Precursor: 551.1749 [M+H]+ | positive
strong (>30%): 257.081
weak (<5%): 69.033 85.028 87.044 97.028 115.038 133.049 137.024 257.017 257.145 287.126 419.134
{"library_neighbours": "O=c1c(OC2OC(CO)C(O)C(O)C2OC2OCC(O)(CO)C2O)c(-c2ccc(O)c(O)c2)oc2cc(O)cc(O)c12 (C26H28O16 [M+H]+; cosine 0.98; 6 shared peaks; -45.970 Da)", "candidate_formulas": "C22H28FN8O4PS (+0.1 ppm), C26H30O13 (-1.8 ppm), C16H32Cl2F4N6O6 (-3.7 ppm), C16H30F3N8O6PS (-4.1 ppm); 319 CHNOPSFCl formulas within 5 ppm", "formula": "C26H30O13", "fragments": "419.134 C21H23O9+, 257.081 C15H13O4+, 133.049 C5H9O4+, 115.038 C5H7O3+", "class": "Phenylpropanoids and polyketides > Flavonoids", "np_class": "Shikimates and Phenylpropanoids / Flavonoids / Chalcones", "groups": "ketone, phenol, alcohol, glycoside, benzene ring", "name": "Isoliquiritin apioside", "smiles": "O=C(C=Cc1ccc(OC2OC(CO)C(O)C(O)C2OC2OCC(O)(CO)C2O)cc1)c1ccc(O)cc1O", "instrument": "Orbitrap ID-X", "collision_energy": "NCE 20"}
